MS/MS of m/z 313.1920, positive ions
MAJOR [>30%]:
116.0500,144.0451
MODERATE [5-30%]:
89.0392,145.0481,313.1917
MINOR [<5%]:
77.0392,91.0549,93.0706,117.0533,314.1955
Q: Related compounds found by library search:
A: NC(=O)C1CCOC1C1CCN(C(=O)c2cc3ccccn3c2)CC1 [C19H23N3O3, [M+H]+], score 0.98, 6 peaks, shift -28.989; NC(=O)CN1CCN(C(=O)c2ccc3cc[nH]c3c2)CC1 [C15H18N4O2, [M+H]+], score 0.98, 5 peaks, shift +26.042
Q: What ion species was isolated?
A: [M+H]+
Q: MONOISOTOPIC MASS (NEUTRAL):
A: 312.1838
Q: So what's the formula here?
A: C19H24N2O2
Q: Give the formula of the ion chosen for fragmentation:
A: C19H25N2O2+
Q: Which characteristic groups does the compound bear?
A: amide, pyridine
Q: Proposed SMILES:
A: CCOC1CC(N(C)C(=O)c2cc3ccccn3c2)C12CCC2
Q: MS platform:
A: Bruker timsTOF Pro 2
Q: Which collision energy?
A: 20/40/60 eV combined
Q: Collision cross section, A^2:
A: 177.3
